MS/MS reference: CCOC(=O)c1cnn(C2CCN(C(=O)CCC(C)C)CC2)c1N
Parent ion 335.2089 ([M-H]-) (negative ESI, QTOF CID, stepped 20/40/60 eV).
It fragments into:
65.9988	3%;
108.0203	45%;
114.0925	8%;
154.0621	100%;
220.1082	7%;
237.1351	7%;
335.2097	40%
Ion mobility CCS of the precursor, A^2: 194.6
